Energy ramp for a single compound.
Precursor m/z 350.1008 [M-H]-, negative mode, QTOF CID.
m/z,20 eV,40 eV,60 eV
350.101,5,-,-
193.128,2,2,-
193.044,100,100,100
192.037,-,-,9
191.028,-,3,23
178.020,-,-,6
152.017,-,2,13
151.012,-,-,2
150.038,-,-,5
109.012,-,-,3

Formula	C16H21N3O2S2
Smiles	Cc1sc2nc(CSC(C)C(=O)N3CCCC3)[nH]c(=O)c2c1C
